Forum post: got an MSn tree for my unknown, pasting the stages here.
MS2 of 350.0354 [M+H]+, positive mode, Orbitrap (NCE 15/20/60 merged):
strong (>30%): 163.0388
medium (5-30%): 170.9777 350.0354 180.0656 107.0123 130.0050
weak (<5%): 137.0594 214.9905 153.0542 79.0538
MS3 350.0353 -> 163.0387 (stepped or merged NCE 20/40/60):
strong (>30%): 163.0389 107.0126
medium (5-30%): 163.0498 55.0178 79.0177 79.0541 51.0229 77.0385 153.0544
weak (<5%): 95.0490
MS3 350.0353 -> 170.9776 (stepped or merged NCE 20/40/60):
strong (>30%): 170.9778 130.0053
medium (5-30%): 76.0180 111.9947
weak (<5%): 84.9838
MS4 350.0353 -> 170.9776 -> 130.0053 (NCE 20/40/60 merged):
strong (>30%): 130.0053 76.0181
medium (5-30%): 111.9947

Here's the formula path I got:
C15H13ClN3O3S+ -(C6H6ClN3S)-> C9H7O3+
C15H13ClN3O3S+ -(C9H9NO3)-> C6H4ClN2S+
Formula	C15H12ClN3O3S
Smiles	O=C(NC(=S)Nc1ccc(Cl)cn1)c1ccc2c(c1)OCCO2
Name	N-[(5-chloropyridin-2-yl)carbamothioyl]-2,3-dihydro-1,4-benzodioxine-6-carboxamide
